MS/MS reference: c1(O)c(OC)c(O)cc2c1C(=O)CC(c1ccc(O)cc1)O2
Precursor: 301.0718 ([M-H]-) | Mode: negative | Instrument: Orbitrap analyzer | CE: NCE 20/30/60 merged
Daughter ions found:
m/z 82.0054(8)|110.0003(60) "C5H2O3-"|119.0498(18) "C8H7O-"|124.0159(8) "C6H4O3-"|137.9954(10) "C6H2O4-"|139.0030(15) "C6H3O4-"|165.9905(33) "C7H2O5-"|166.9982(9) "C7H3O5-"|180.0064(9) "C8H4O5-"|181.0140(12) "C8H5O5-"|286.0485(100) "C15H10O6-"|301.0711(100) "C16H13O6-".
